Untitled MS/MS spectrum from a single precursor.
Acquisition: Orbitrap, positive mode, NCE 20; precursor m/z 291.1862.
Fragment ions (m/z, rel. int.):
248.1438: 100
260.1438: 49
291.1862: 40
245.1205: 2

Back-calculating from [M+H]+, 291.1862 - 1.0073 yields a neutral mass of 290.1789 Da.
A 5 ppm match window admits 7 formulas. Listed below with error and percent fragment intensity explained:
C20H22N2 +2.2 ppm, 100%
C12H23F5N2 +2.7 ppm, 100%
C10H20F2N8 +3.5 ppm, 100%
Tied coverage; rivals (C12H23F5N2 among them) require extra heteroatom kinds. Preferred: C20H22N2, +2.2 ppm, RDBE 11.
What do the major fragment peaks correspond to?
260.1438 C19H18N+, loss of methylamine (CH5N)
248.1438 C18H18N+, loss of C2H5N
Pieces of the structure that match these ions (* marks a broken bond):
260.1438 *CCC(CC*)=C1c2ccccc2CCc2cccnc21
Verdict: Azatadine, formula C20H22N2, SMILES CN1CCC(=C2c3ccccc3CCc3cccnc32)CC1.
Class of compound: Benzocycloheptapyridines
